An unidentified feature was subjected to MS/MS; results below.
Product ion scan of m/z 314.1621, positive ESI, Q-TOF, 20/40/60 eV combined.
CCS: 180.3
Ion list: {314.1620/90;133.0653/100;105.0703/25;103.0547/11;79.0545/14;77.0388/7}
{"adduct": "[M+H]+", "formula": "C16H19N5O2", "name": "4-ethyl-N-methyl-N-({8-oxo-5H,6H,7H,8H-[1,2,4]triazolo[4,3-a]pyrazin-3-yl}methyl)benzamide", "smiles": "CCc1ccc(C(=O)N(C)Cc2nnc3n2CCNC3=O)cc1"}
